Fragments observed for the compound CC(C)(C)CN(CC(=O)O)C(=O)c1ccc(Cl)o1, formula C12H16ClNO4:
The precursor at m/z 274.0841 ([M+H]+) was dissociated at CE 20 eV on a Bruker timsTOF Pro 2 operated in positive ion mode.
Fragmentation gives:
Tall:
100.1125 [C6H14N+]	128.9741 [C5H2ClO2+]	158.0004 [C6H5ClNO2+]
Medium:
185.9957 [C7H5ClNO3+]	204.0060 [C7H7ClNO4+]	228.0786 [C11H15ClNO2+]	256.0751 [C12H15ClNO3+]	274.0844 [C12H17ClNO4+]
Short:
71.0861 [C5H11+]	144.1024 [C7H14NO2+]
